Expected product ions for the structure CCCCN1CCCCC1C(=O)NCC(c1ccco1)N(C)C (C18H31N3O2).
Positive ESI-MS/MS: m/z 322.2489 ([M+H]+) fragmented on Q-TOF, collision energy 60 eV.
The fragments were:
140.144/100;
112.113/4;
98.098/22;
84.082/31
